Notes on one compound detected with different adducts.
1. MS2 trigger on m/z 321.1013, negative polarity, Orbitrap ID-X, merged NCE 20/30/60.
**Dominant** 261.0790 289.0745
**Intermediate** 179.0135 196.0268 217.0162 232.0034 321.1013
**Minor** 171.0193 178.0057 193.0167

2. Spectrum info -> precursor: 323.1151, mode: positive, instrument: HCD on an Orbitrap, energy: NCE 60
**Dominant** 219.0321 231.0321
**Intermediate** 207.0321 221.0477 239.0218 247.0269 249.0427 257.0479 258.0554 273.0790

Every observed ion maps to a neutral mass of 322.1086 from 321.1013 as [M-H]-; 322.1078 from 323.1151 as [M+H]+.
{"formula": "C16H19ClN2O3", "fragments": "from the [M-H]- precursor, 289.0745 C15H14ClN2O2-; 261.0790 C14H14ClN2O-; 217.0162 C11H6ClN2O-; 196.0268 C11H4N2O2-; 178.0057 C9H5ClNO-", "smiles": "COC(=O)c1c(NCCC(C)C)c2cccc(Cl)c2[nH]c1=O", "name": "METHYL 8-CHLORO-4-[(3-METHYLBUTYL)AMINO]-2-OXO-1,2-DIHYDROQUINOLINE-3-CARBOXYLATE"}
